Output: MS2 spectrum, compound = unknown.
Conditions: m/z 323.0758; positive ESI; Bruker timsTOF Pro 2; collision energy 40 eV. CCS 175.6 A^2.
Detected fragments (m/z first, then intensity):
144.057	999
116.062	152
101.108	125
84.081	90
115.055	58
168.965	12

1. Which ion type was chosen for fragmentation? [M+H]+
2. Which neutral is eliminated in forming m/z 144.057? C5H12BrN2
3. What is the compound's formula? C15H19BrN2O
4. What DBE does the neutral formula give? 7
5. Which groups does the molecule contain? amide, primary amine, benzene ring, pyrrolidine, aryl bromide
6. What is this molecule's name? 1-{1-[2-(3-bromophenyl)cyclopropanecarbonyl]pyrrolidin-3-yl}methanamine
7. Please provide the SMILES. NCC1CCN(C(=O)C2CC2c2cccc(Br)c2)C1
